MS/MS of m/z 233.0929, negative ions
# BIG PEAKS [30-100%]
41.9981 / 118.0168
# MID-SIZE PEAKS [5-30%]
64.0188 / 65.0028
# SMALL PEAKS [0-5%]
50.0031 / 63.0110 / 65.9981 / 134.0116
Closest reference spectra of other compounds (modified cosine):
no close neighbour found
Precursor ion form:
[M-H]-
Calculate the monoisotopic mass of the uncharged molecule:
234.1004
Possible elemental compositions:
C12H14N2O3 (-1.1 ppm), C7H15ClN6O (+2.5 ppm), C6H15N6O2P (+3.3 ppm); 5 CHNOPSFCl formulas within 5 ppm
Anyone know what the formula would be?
C12H14N2O3
Formula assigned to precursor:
C12H13N2O3-
Neutral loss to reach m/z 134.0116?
C6H11O
Name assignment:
3-(2,2-dimethylpropyl)-[1,2]oxazolo[5,4-b]pyridine-5-carboxylic acid
Putative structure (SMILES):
CC(C)(C)Cc1noc2ncc(C(=O)O)cc12
Which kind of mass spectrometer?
Orbitrap ID-X
Which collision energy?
60% (normalized)
